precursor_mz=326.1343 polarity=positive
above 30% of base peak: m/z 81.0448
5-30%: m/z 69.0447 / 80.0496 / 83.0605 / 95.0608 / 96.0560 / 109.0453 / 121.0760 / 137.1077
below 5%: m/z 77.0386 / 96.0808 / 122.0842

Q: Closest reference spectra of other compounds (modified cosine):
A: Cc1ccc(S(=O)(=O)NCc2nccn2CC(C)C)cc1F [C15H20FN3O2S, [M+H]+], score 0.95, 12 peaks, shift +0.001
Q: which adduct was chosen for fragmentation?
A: [M+H]+
Q: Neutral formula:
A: C15H20FN3O2S
Q: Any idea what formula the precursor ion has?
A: C15H21FN3O2S+
Q: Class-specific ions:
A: 109.0453 = fluorobenzyl; 77.0386 = phenyl
Q: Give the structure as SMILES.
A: Cc1cc(F)cc(S(=O)(=O)NCc2nccn2CC(C)C)c1
Q: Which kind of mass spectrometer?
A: Bruker timsTOF Pro 2
Q: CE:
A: 60 eV
Q: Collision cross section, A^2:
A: 177.3
